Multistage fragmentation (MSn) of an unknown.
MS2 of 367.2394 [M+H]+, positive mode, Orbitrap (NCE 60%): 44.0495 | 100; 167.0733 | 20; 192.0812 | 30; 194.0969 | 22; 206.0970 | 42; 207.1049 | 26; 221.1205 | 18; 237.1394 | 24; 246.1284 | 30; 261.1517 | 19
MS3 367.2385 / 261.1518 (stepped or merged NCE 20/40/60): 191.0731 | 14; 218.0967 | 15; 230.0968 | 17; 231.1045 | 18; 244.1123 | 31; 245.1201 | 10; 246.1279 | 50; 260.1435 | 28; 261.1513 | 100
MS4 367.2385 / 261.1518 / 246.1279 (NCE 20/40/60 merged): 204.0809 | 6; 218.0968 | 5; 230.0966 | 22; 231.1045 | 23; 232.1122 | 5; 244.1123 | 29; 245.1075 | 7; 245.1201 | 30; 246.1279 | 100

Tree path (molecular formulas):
C23H31N2O2+, minus C4H12NO2 gives C19H19N+, minus CH3 gives C18H16N+
FORMULA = C23H30N2O2
SMILES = C=CC(C)(C)c1[nH]c2cccc3c2c1CC1C3C(OC(C)=O)C(C)CN1C
NAME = Fumigaclavine C
